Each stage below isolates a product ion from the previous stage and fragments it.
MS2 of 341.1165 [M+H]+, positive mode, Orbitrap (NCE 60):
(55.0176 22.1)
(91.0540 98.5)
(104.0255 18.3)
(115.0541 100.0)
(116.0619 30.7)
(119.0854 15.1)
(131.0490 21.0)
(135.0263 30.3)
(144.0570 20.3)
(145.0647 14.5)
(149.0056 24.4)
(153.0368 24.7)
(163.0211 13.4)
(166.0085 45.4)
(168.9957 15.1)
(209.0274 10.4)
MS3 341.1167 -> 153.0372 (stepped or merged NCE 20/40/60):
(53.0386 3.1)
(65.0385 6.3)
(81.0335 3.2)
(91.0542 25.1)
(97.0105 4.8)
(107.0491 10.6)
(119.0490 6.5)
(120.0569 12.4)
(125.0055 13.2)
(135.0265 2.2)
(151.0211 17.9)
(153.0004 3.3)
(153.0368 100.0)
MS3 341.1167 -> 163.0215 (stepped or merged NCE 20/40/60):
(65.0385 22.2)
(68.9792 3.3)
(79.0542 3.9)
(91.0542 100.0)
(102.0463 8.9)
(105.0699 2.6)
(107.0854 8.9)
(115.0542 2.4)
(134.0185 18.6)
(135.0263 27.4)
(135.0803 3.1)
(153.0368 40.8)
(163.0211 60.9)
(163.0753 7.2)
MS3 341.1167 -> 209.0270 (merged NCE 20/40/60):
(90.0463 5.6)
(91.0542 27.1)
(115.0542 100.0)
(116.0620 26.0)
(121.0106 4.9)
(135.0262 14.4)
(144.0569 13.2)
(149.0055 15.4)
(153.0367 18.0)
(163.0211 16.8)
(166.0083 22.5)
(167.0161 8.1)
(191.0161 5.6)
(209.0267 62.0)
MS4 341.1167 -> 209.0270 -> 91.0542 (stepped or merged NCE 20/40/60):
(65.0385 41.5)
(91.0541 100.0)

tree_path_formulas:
C15H21N2O5S+ -(C7H12N2O4)-> C8H9OS+
C15H21N2O5S+ -(C6H14N2O4)-> C9H7OS+
C15H21N2O5S+ -(C5H12N2O2)-> C10H9O3S+
Q: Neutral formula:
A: C15H20N2O5S
Q: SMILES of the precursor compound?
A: CC(C)c1ccc(C(=O)O)cc1S(=O)(=O)N1CCNC(=O)CC1
